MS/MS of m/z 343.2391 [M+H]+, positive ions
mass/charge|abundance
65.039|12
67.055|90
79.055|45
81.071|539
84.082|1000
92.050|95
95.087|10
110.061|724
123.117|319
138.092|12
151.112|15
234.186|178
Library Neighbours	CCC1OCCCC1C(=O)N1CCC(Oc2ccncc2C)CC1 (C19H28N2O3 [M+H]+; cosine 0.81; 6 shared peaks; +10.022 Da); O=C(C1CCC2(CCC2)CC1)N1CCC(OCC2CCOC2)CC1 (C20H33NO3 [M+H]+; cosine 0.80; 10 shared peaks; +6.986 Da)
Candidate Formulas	C21H30N2O2 (+3.2 ppm), C18H34ClF3 (+5.0 ppm), C16H31ClN6 (+5.7 ppm); 20 CHNOPSFCl formulas within 10 ppm
Formula	C21H30N2O2
Precursor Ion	C21H31N2O2+
Smiles	C1(Oc2cc(C)ccn2)CCN(C(=O)C2CCC3(CCC3)CC2)CC1
Instrument	Bruker timsTOF Pro 2
Collision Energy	40 eV
